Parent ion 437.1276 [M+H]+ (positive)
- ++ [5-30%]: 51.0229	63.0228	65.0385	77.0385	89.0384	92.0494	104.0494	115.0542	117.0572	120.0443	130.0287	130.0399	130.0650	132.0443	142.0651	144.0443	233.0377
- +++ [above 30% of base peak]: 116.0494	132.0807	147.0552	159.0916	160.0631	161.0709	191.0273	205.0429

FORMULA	C22H20N4O4S
CLASS	Organic acids and derivatives > Carboxylic acids and derivatives
GROUPS	carboxylic acid, amide, thioether, benzene ring, indole, pyrimidine
SMILES	O=C(CCSc1nc(=O)c2ccccc2[nH]1)NC(Cc1c[nH]c2ccccc12)C(=O)O
INSTRUMENT	Orbitrap ID-X, MSn scans merged into one pseudo-MS2
COLLISION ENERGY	merged NCE 20/30/40/60
